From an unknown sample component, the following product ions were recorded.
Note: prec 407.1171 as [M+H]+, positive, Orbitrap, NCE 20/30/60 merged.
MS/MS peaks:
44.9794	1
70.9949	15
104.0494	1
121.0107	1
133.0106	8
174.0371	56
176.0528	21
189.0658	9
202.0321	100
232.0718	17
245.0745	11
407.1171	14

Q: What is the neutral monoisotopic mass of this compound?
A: 406.1100
Q: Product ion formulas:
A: 245.0745 C13H13N2OS+; 232.0718 C11H10N3O3+; 202.0321 C11H8NOS+; 189.0658 C10H9N2O2+; 176.0528 C10H10NS+; 174.0371 C10H8NS+
Q: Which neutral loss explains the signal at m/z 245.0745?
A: C8H6N2O2
Q: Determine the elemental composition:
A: C21H18N4O3S
Q: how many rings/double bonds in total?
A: 15
Q: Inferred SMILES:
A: Cc1nc(-c2ccccc2)sc1C(=O)NCCn1nc(-c2ccco2)ccc1=O
